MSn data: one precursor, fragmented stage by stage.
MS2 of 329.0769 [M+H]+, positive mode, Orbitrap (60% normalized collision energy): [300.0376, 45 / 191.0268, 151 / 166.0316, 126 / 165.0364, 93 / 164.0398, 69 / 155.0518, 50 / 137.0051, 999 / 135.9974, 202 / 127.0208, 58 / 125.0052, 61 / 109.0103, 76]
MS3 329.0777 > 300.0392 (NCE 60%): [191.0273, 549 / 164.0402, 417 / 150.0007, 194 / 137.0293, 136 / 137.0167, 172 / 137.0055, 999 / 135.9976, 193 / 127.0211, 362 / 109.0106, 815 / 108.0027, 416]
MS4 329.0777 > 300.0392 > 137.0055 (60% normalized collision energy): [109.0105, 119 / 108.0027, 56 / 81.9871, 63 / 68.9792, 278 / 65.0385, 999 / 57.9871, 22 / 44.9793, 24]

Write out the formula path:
C17H17N2OS2+ -(C2H5)-> C15H12N2OS2+ -(C8H7N2S)-> C7H5OS+
Formula	C17H16N2OS2
Smiles	CCSc1cccc(C(=O)Nc2ccc3nc(C)sc3c2)c1
